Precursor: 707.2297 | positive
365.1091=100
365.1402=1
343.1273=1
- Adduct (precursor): [2M+Na]+
- What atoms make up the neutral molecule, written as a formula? C16H17F3N2O3
- Note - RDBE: 8
- MS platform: Bruker timsTOF Pro 2
- Energy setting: 40 eV
- Collision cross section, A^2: 247.1
